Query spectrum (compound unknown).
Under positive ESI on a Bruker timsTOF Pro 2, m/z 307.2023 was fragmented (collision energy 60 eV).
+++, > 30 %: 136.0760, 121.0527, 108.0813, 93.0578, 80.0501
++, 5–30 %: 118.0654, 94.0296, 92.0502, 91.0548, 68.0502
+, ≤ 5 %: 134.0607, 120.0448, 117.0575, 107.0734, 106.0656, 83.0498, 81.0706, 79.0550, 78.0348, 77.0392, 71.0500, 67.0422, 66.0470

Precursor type [M+H]+; M(neutral) = 307.2023 - 1.0073 = 306.1950 Da.
Exam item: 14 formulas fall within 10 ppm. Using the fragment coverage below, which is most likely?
C17H26N2O3 +2.2 ppm, 99%
C11H27N6O2P +5.6 ppm, 68%
C15H23FN6 -5.9 ppm, 69%
C10H23FN8O2 +7.3 ppm, 71%
C12H24F2N6O -9.6 ppm, 71%
Going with C17H26N2O3 here - most fragments fit it, +2.2 ppm off, RDBE 6.
Main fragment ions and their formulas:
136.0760 C8H10NO+, loss of C9H17NO2
121.0527 C7H7NO+, loss of C10H20NO2
108.0813 C7H10N+, loss of C10H17NO3
93.0578 C6H7N+, loss of C11H20NO3
92.0502 C6H6N+, loss of C11H21NO3
80.0501 C5H6N+, loss of C12H21NO3
68.0502 C4H6N+, loss of C13H21NO3
ID: CCC1CN(C(=O)c2cc[nH]c2C(C)C)CC2(CCOC2)O1  FORMULA: C17H26N2O3
